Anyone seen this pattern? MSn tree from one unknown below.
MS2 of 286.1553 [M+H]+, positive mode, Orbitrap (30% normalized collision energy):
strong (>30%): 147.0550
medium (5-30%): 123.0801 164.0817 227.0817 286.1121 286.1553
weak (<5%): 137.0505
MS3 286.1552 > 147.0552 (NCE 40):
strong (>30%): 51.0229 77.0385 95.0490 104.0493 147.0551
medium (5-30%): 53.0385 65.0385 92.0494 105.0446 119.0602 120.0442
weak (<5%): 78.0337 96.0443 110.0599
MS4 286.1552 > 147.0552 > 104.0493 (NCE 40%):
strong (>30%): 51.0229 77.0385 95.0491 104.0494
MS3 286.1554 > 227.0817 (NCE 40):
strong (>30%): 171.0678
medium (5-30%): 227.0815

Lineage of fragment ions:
C16H20N3O2+ -(C8H13NO)-> C8H7N2O+ -(CHNO)-> C7H6N+
C16H20N3O2+ -(C3H9N)-> C13H11N2O2+
What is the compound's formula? C16H19N3O2
Translate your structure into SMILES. O=C(NCc1ccc2c(N)noc2c1)C1CC12CCCC2
What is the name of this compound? N-[(3-amino-1,2-benzoxazol-6-yl)methyl]spiro[2.4]heptane-1-carboxamide
